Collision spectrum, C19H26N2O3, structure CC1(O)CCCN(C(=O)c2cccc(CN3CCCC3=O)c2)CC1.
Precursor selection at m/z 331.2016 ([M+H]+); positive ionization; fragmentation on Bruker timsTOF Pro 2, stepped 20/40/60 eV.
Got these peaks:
91.0546  14
98.0610  6
119.0497  53
202.0868  98
219.1139  6
220.0977  7
231.1137  5
313.1918  100
CCS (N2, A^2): 176.7
